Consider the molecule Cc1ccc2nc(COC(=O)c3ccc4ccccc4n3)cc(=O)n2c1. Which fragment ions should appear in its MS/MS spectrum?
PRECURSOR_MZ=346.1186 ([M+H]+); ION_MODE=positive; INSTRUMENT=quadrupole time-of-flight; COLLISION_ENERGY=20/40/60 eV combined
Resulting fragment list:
+ 0-5%: [92.050, 119.061 [C7H7N2+], 302.129 [C19H16N3O+]]
++ 5-30%: [101.039, 145.076 [C9H9N2+], 156.045 [C10H6NO+], 173.071 [C10H9N2O+], 328.108 [C20H14N3O2+]]
+++ 30-100%: [128.050 [C9H6N+], 346.119 [C20H16N3O3+]]
